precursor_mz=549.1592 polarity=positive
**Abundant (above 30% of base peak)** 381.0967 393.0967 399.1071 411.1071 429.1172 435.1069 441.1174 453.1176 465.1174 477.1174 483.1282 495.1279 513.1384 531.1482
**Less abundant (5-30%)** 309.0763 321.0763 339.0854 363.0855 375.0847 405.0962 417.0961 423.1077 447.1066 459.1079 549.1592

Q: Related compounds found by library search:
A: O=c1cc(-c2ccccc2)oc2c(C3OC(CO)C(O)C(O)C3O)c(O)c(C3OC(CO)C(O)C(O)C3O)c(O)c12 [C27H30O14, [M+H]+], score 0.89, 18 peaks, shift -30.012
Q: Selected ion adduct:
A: [M+H]+
Q: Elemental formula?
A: C26H28O13
Q: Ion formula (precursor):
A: C26H29O13+
Q: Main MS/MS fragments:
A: 531.1482 C26H27O12+; 513.1384 C26H25O11+; 483.1282 C25H23O10+; 465.1174 C25H21O9+; 453.1176 C24H21O9+; 441.1174 C23H21O9+; 429.1172 C22H21O9+; 381.0967 C21H17O7+
Q: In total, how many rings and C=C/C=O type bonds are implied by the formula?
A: 13
Q: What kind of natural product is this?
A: Shikimates and Phenylpropanoids; Flavonoids
Q: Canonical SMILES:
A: O=c1cc(-c2ccccc2)oc2c(C3OCC(O)C(O)C3O)c(O)c(C3OC(CO)C(O)C(O)C3O)c(O)c12
Q: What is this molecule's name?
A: Chrysin 6-C-glucoside 8-C-arabinoside
Q: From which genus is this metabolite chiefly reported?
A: Scutellaria
Q: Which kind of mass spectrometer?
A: Orbitrap ID-X
Q: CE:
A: 20% (normalized)
